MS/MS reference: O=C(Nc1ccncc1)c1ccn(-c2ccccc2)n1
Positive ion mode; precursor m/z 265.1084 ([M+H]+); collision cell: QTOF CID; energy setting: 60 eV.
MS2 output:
strong (>30%): 142.0530 [C9H6N2+] 116.0501 89.0392
medium (5-30%): 171.0559 [C10H7N2O+] 121.0399 [C6H5N2O+] 115.0422 96.0450 77.0395 [C6H5+]
weak (<5%): 118.0644 115.0547 114.0344 104.0501 91.0548
